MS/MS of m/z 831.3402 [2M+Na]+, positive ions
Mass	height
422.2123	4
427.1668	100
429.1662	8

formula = C21H28N2O4S
precursor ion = C42H56N4NaO8S2+
instrument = Bruker timsTOF Pro 2
collision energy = 20 eV
ccs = 270.5
